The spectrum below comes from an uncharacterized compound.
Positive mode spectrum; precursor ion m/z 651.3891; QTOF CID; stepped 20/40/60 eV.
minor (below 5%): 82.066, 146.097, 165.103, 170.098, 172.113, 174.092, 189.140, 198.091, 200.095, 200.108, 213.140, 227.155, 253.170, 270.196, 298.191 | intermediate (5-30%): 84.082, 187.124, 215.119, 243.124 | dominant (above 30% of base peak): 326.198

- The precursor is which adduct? [2M+H]+
- Give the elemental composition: C18H23N5O
- Tentative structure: Cc1ccc2c(c1)N(C(=O)c1nnn(C3CCNCC3)c1C)CC2
- Can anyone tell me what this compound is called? 6-methyl-1-[5-methyl-1-(piperidin-4-yl)-1H-1,2,3-triazole-4-carbonyl]-2,3-dihydro-1H-indole
